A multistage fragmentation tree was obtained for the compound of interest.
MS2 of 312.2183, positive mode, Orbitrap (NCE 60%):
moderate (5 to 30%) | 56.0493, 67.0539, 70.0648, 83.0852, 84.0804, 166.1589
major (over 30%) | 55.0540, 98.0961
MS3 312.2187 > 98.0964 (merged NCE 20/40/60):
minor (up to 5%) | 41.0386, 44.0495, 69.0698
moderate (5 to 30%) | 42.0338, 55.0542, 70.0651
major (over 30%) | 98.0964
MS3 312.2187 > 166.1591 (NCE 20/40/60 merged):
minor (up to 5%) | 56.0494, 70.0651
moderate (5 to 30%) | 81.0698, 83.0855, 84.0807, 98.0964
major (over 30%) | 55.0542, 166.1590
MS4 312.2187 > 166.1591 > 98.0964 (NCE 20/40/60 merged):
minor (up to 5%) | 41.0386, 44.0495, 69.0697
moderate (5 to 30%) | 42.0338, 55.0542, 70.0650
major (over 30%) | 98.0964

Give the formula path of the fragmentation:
C18H26N5+ -(C12H14N4)-> C6H12N+
C18H26N5+ -(C7H6N4)-> C11H20N+ -(C5H8)-> C6H12N+
In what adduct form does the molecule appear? [M+H]+
Determine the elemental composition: C18H25N5
Propose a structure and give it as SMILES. c1cc2c(NC3CCN(CC4CCCC4)CC3)ncnc2cn1
